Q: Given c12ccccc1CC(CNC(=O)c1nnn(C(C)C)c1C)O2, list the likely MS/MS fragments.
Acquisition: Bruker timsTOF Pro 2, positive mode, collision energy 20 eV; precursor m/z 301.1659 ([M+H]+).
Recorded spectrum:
98.097:116 | 126.092:140 | 133.065:474 | 152.082:550 | 169.109:236 | 181.109:104 | 259.119:141 | 301.166:999
